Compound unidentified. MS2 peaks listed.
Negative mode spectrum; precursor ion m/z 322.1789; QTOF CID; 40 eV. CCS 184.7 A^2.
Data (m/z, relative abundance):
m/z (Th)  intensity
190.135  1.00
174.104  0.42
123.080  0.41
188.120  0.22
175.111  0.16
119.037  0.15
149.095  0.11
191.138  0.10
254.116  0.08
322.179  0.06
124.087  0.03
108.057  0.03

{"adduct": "[M-H]-", "neutral_mass": "323.1858", "precursor_ion": "C17H20N7-", "formula": "C17H21N7", "rdbe": "11", "smiles": "CC(C)c1n[nH]c(C2CN(c3nccnc3C#N)CC2C2CC2)n1"}
